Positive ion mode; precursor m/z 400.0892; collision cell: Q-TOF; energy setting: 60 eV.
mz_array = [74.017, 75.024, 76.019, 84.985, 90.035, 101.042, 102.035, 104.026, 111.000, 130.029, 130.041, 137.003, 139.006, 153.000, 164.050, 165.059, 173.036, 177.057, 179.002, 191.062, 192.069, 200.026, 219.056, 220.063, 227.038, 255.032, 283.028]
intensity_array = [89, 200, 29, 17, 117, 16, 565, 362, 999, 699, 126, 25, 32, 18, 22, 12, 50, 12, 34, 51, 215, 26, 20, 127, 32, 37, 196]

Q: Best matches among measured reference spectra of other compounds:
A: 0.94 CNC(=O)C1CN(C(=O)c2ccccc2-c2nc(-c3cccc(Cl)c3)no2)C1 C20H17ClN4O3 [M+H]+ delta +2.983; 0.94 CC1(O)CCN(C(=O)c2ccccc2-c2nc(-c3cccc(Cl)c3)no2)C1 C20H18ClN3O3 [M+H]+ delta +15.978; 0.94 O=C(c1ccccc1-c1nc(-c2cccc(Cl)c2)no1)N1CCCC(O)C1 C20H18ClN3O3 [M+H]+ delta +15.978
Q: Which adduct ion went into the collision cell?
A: [M+H]+
Q: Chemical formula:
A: C20H18ClN3O2S
Q: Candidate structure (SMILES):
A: O=C(NC1CCSCC1)c1ccccc1-c1nc(-c2cccc(Cl)c2)no1
